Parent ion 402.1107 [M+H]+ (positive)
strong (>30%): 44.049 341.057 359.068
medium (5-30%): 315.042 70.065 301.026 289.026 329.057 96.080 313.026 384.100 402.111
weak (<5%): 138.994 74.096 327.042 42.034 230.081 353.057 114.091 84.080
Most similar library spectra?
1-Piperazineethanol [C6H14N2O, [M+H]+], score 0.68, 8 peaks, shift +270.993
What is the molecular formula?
C21H20ClNO5
Precursor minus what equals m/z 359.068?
C2H5N
Report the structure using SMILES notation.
CN1CCC(c2c(O)cc(O)c3c(=O)cc(-c4ccccc4Cl)oc23)C1CO
What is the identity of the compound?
riviciclib
Instrument:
Orbitrap ID-X
Energy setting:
45% (normalized)
